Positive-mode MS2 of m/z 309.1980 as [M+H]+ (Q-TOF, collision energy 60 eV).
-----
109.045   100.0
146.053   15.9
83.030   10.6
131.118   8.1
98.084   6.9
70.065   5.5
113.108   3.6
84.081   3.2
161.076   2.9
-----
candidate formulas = C10H25FN8S (+0.1 ppm), C17H25FN2O2 (+2.3 ppm), C17H28N2OS (-4.9 ppm), C10H22F2N8O (+7.3 ppm), C14H29FN2O2S (-8.6 ppm); 15 CHNOPSFCl formulas within 10 ppm
formula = C17H25FN2O2
fragments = 146.053 C10H7F+, 131.118 C6H15N2O+, 109.045 C7H6F+
smiles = CC(CC(=O)N1CCN(C)CC1CO)Cc1cccc(F)c1
name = 4-(3-fluorophenyl)-1-[2-(hydroxymethyl)-4-methylpiperazin-1-yl]-3-methylbutan-1-one
